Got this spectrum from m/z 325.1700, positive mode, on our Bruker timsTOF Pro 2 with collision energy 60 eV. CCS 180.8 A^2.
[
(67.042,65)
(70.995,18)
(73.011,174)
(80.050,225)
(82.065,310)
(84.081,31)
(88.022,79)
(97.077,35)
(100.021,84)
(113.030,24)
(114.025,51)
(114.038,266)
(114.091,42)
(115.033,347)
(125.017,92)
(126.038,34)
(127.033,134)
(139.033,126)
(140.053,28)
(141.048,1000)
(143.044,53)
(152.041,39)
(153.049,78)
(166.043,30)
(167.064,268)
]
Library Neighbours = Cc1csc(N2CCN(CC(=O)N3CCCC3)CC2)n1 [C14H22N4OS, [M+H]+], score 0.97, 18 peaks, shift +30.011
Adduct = [M+H]+
Formula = C15H24N4O2S
Fragments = 167.064 C8H11N2S+; 141.048 C6H9N2S+; 115.033 C4H7N2S+; 82.065 C5H8N+; 80.050 C5H6N+
Groups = amide, tertiary amine, piperazine, morpholine, thiazole
Name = 2-[4-(4-methyl-1,3-thiazol-2-yl)piperazin-1-yl]-1-(2-methylmorpholin-4-yl)ethan-1-one
Smiles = Cc1csc(N2CCN(CC(=O)N3CCOC(C)C3)CC2)n1
